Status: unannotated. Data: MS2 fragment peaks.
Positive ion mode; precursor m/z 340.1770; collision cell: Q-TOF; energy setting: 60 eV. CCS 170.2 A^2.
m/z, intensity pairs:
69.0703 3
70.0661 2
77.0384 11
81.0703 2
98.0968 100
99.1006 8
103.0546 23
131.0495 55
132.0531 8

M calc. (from [M+H]+): 340.1770 - 1.0073 = 339.1697 Da
Entry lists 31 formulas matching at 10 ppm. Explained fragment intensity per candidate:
C18H21N5O2 +0.6 ppm, 96%
C15H22FN5O3 -2.8 ppm, 96%
C13H22ClN9 +3.1 ppm, 93%
C16H26N3O3P -4.3 ppm, 96%
C15H25N5O2S -9.4 ppm, 96%
Parsimony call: C18H21N5O2 (+0.6 ppm, RDBE 11) beats C15H22FN5O3, which covers the fragments equally but needs more heteroatom kinds.
Fragment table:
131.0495 C9H7O+, loss of C9H15N5O
103.0546 C8H7+, loss of C10H15N5O2
98.0968 C6H12N+, loss of C12H10N4O2
77.0384 C6H5+, loss of C12H17N5O2; phenyl
In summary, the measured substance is O=C(NCc1coc2ccccc12)N1CCC(Cn2cnnc2)CC1, of composition C18H21N5O2.
